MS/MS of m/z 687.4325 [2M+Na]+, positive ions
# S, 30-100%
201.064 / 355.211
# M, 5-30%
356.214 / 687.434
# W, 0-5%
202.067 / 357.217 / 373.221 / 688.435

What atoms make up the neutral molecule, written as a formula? C18H28N4O2
Unsaturation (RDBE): 7
Assigned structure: Cc1ccc(CNC(=O)N2CCCC23CCN(C)CC3)c(=O)n1C
What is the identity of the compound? N-[(1,6-dimethyl-2-oxo-1,2-dihydropyridin-3-yl)methyl]-8-methyl-1,8-diazaspiro[4.5]decane-1-carboxamide
Which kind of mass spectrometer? Bruker timsTOF Pro 2
Which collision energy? stepped 20/40/60 eV
Collision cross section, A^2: 252.9
